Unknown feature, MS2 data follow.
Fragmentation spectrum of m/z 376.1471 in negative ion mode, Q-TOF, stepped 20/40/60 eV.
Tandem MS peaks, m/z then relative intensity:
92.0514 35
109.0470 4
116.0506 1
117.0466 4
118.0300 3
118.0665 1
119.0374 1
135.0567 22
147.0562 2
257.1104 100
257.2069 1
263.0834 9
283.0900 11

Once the [M-H]- adduct is accounted for, M = 376.1471 + 1.0073 = 377.1544 Da.
Accurate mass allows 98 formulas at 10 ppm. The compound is C22H20FN3O2 (+1.1 ppm, 14 rings plus double bonds).
Fragment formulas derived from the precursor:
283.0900 C16H12FN2O2-, loss of C6H7N
263.0834 C16H11N2O2-, loss of C6H8FN
257.1104 C15H14FN2O-, loss of C7H5NO
135.0567 C7H7N2O-, loss of C15H12FNO
109.0470 C7H6F-, loss of C15H13N3O2
Matched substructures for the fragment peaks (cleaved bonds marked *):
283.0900 *C(=O)Nc1ccc(C(=O)NCCc2ccccc2F)cc1
263.0834 *C(=O)Nc1ccc(C(=O)NCCc2ccccc2*)cc1
257.1104 *Nc1ccc(C(=O)NCCc2ccccc2F)cc1
135.0567 *NC(=O)Nc1ccccc1
Annotated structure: N-[2-(2-fluorophenyl)ethyl]-4-[(phenylcarbamoyl)amino]benzamide (C22H20FN3O2), O=C(Nc1ccccc1)Nc1ccc(C(=O)NCCc2ccccc2F)cc1
